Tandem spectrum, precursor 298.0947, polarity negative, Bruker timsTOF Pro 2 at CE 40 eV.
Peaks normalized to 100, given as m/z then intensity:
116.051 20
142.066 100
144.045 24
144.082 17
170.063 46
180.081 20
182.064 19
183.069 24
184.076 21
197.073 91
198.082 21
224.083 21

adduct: [M-H]-
formula: C14H13N5O3
smiles: O=C(O)CCC12CCC(=O)N1c1ccccc1-c1nnnn12
